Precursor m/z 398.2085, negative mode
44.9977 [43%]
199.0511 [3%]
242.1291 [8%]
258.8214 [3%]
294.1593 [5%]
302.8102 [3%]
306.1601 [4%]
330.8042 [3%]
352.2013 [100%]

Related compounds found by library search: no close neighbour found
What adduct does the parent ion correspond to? [M+HCOO]-
Which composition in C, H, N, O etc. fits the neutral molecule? C21H27N3O2
What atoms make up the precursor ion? C22H28N3O4-
Neutral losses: CH2O2 (formic acid from the adduct) to 352.2013
What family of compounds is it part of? Organoheterocyclic compounds > Quinolines and derivatives > Aminoquinolines and derivatives
Identify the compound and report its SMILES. C1COCCN1c1cc(C)c2cc(NC(=O)C3CCCCC3)ccc2n1
Instrument: Orbitrap ID-X
Collision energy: NCE 15/20/60 merged
